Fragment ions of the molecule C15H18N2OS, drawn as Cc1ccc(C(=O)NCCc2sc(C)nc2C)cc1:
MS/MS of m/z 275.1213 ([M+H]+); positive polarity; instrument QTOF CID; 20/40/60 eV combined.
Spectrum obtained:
[119.049, 1.00]
[140.053, 0.73]
[275.122, 0.54]
[91.054, 0.30]
[99.026, 0.17]
[127.045, 0.12]
[126.037, 0.10]
[65.038, 0.08]
[142.050, 0.04]
[97.011, 0.03]
[70.995, 0.03]
